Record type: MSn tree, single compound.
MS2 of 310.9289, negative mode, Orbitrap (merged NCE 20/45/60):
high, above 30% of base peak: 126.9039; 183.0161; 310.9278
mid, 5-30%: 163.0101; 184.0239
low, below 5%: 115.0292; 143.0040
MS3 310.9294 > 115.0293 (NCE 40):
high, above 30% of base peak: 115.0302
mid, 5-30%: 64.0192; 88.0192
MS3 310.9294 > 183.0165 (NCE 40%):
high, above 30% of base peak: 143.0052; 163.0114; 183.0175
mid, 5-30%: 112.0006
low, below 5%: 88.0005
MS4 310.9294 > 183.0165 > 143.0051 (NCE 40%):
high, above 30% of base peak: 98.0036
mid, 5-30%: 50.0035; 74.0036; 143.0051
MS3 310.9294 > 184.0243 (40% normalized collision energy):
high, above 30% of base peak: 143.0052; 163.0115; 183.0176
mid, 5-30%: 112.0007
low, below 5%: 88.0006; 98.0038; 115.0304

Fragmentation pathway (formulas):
C8H3F3IN2- -(CF3I)-> C7H3N2-
C8H3F3IN2- -(HI)-> C8H2F3N2-
C8H3F3IN2- -(I)-> C8H3F3N2-
ADDUCT: [M-H]-
FORMULA: C8H4F3IN2
NAME: 3-Iodo-6-(trifluoromethyl)-1H-indazole
SMILES: FC(F)(F)c1ccc2c(I)[nH]nc2c1
